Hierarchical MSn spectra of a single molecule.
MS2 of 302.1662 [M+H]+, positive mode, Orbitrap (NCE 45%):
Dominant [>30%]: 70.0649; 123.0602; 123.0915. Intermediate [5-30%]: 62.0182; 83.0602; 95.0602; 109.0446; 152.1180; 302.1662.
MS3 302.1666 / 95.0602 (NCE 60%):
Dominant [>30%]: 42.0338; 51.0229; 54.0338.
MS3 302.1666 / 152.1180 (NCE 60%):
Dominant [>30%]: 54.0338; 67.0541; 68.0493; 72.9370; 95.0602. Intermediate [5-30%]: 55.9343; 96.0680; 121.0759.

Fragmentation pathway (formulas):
C17H21FN3O+, minus C12H14FNO gives C5H7N2+
C17H21FN3O+, minus C9H7FO gives C8H14N3+
FORMULA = C17H20FN3O
SMILES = Cc1nccn1CC1CN(C(=O)CCc2ccccc2F)C1
